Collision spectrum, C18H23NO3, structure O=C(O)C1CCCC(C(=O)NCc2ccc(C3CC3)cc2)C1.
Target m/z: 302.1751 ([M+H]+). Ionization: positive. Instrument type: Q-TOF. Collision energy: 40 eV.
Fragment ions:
strong (>30%): 131.086 [C10H11+]
medium (5-30%): 91.054 [C7H7+] 115.054 [C9H7+] 116.062 [C9H8+] 129.070 [C10H9+]
weak (<5%): 81.070 [C6H9+] 103.055 [C8H7+]
Collision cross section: 178.9
